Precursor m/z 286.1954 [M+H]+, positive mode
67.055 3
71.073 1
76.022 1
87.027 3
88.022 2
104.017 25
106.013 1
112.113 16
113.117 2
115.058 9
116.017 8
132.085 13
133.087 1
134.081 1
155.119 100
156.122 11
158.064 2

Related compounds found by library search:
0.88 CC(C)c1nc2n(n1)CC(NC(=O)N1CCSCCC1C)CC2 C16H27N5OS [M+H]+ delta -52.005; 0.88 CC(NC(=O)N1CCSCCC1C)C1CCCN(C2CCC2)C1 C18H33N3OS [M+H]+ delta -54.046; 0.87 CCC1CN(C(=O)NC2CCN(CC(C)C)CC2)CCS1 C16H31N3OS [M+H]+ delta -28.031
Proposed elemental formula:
C14H27N3OS
Report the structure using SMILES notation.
CC1CCSCCN1C(=O)NC1CCC(N(C)C)C1
Which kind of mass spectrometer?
Bruker timsTOF Pro 2
Which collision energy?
40 eV
Collision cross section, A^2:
167.8
